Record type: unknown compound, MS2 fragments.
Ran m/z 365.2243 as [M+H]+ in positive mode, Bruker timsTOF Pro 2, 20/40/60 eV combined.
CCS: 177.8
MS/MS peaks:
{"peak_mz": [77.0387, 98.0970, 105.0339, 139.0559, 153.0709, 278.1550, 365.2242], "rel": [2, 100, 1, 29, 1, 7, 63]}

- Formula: C20H29FN2O3
- Proposed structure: COc1ccc(CCC(=O)N2CCC(CN3CCOCC3)CC2)cc1F
